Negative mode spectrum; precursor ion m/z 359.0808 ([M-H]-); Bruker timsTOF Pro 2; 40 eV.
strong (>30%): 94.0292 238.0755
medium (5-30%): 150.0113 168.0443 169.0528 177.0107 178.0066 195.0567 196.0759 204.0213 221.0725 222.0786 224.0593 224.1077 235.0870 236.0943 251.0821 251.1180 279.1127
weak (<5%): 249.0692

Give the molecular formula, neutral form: C18H17ClN2O4. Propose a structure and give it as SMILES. CC(C(=O)O)N(C(=O)c1ccc(Oc2ccncc2)c(Cl)c1)C1CC1.
